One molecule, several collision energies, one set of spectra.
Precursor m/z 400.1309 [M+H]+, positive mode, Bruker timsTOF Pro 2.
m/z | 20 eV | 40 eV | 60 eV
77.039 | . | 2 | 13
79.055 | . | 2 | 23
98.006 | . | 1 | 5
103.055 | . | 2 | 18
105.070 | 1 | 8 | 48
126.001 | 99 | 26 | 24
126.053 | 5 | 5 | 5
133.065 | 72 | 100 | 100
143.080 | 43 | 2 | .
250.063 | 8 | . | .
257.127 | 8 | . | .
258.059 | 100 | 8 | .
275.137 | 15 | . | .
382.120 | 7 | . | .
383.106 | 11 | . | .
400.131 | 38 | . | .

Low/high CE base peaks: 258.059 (C14H12NO2S+) / 133.065 (C9H9O+).
1. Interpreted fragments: 383.106 C18H18F3N2O2S+; 258.059 C14H12NO2S+; 143.080 C4H10F3N2+; 133.065 C9H9O+; 126.001 C5H4NOS+; 105.070 C8H9+; 103.055 C8H7+
2. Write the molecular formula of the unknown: C18H20F3N3O2S
3. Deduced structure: CCc1ccc(C(=O)Nc2sccc2C(=O)NC(CCN)C(F)(F)F)cc1
4. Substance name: N-(4-amino-1,1,1-trifluorobutan-2-yl)-2-(4-ethylbenzamido)thiophene-3-carboxamide
